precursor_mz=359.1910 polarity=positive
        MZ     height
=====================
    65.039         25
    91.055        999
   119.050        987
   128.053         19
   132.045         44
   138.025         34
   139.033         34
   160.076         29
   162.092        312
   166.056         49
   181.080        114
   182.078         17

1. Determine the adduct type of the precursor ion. [M+H]+
2. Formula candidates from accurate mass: C14H30O10 (-0.5 ppm), C16H24F6N2 (-1.8 ppm), C13H25F3N4O4 (+2.6 ppm), C19H26N4OS (+2.8 ppm), C18H25F3N2O2 (-8.6 ppm); 54 CHNOPSFCl formulas within 10 ppm
3. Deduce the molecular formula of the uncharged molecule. C19H26N4OS
4. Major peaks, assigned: 181.080 C9H13N2S+; 166.056 C8H10N2S+; 162.092 C10H12NO+; 119.050 C8H7O+; 91.055 C7H7+
5. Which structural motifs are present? amide, tertiary amine, benzene ring, piperazine, thiazole
6. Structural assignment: CCc1cnc(N2CCN(C(=O)c3ccccc3CN(C)C)CC2)s1
7. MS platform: Bruker timsTOF Pro 2
8. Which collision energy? 60 eV
9. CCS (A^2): 184.1
